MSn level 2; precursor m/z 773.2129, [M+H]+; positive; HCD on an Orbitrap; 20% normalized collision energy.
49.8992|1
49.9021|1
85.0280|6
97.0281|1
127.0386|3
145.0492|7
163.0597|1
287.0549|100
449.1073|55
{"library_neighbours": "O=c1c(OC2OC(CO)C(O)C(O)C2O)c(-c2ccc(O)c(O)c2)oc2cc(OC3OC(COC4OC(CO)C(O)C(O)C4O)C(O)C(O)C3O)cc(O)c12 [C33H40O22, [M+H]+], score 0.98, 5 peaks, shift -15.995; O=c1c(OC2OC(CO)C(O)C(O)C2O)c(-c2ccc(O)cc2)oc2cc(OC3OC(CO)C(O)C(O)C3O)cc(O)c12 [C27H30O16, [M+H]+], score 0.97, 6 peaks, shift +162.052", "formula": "C33H40O21", "np_class": "Shikimates and Phenylpropanoids / Flavonoids", "name": "Kaempferol 3-sophoroside-7-glucoside", "smiles": "O=c1c(OC2OC(CO)C(O)C(O)C2OC2OC(CO)C(O)C(O)C2O)c(-c2ccc(O)cc2)oc2cc(OC3OC(CO)C(O)C(O)C3O)cc(O)c12", "reported_from": "Equisetum ramosissimum, Crocus sativus, Brassica napus, among others"}
